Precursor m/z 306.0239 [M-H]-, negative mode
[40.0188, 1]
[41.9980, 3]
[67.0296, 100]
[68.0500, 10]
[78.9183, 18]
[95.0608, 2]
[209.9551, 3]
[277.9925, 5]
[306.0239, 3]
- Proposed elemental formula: C13H14BrN3O
- Losses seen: C2H4 (ethylene) to 277.9925
- Unsaturation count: 8
- What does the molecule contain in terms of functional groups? amide; benzene ring; pyrazole; aryl bromide
- Structure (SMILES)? CCn1nccc1C(=O)Nc1ccc(Br)c(C)c1
- Give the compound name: N-(4-bromo-3-methylphenyl)-1-ethyl-1H-pyrazole-5-carboxamide
- Instrument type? Orbitrap ID-X
- CE: NCE 45
